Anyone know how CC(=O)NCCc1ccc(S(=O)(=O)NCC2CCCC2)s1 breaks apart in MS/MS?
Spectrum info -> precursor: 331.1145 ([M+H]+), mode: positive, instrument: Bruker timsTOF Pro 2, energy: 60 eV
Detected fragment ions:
77.0387 : 4; 82.0649 : 8; 83.0852 : 4; 92.0495 : 6; 93.0574 : 100; 97.0109 : 90; 99.0264 : 54; 109.0109 : 68; 111.0264 : 40; 112.0219 : 4; 113.0065 : 11; 123.0134 : 4; 125.0057 : 50; 126.0376 : 47; 140.0171 : 5; 172.9732 : 5
